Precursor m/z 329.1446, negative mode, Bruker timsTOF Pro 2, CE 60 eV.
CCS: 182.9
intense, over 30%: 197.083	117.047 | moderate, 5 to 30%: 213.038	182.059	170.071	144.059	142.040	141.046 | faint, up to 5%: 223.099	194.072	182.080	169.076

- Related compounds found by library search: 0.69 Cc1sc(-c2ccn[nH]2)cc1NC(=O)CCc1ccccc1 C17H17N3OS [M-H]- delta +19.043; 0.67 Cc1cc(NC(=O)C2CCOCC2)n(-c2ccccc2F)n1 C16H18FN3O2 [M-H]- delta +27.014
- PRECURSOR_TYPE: [M-H]-
- Uncharged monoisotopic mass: 330.1514
- State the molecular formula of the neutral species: C17H22N4OS
- What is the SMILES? Cc1cc2nc(NCCS(=O)C(C)(C)C)c3ccccc3n2n1
